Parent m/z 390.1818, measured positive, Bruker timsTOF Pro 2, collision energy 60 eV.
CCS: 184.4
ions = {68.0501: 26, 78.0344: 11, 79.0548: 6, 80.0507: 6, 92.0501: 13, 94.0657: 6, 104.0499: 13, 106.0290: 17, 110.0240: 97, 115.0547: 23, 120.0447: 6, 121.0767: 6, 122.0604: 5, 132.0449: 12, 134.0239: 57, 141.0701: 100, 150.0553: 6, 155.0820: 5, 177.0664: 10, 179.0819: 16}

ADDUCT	[M+H]+
NEUTRAL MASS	389.1739
PRECURSOR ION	C23H24N3O3+
FRAGMENTS	179.0819 C9H11N2O2+, 141.0701 C11H9+, 134.0239 C7H4NO2+, 110.0240 C5H4NO2+, 106.0290 C6H4NO+, 104.0499 C7H6N+, 92.0501 C6H6N+, 68.0501 C4H6N+
FORMULA	C23H23N3O3
GROUPS	amide; benzene ring; pyrrolidine
SMILES	C12CC(CN1C(=O)Cc1ccc3ccccc3c1)C2c1ocnc1C(=O)N(C)C
